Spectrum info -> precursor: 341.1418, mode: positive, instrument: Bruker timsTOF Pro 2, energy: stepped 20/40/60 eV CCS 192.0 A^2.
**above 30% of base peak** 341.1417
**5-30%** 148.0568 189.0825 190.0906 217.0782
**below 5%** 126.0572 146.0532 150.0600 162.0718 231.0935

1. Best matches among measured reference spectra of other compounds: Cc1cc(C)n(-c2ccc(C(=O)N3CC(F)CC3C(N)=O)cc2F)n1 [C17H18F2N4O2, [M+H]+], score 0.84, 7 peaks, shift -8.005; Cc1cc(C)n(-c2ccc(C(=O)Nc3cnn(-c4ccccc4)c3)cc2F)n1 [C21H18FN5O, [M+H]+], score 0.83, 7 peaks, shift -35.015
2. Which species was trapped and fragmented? [M+H]+
3. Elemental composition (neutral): C18H17FN4O2
4. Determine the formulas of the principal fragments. 217.0782 C12H10FN2O+; 190.0906 C11H11FN2+; 189.0825 C11H10FN2+
5. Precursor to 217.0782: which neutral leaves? C6H8N2O
6. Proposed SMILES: COc1ccncc1NC(=O)c1ccc(-n2nc(C)cc2C)c(F)c1
